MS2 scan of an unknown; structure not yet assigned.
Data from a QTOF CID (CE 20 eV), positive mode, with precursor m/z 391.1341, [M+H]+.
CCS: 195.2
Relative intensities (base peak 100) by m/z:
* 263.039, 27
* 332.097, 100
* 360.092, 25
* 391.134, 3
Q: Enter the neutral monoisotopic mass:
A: 390.1259
Q: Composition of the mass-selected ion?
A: C19H21ClFN4O2+
Q: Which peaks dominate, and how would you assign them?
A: 360.092 C18H16ClFN3O2+; 332.097 C17H16ClFN3O+; 263.039 C13H9ClFN2O+
Q: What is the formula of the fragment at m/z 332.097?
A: C17H16ClFN3O+
Q: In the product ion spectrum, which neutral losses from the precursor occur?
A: CH5N (methylamine) to 360.092
Q: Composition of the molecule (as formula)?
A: C19H20ClFN4O2
Q: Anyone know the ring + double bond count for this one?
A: 11
Q: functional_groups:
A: amide, benzene ring, pyrrolidine, pyrazole, aryl fluoride, aryl chloride
Q: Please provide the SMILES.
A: CNC(=O)C1CCCN1C(=O)c1nn(-c2ccc(Cl)cc2F)c2c1CCC2
Q: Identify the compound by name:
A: 1-[1-(4-chloro-2-fluorophenyl)-1H,4H,5H,6H-cyclopenta[c]pyrazole-3-carbonyl]-N-methylpyrrolidine-2-carboxamide
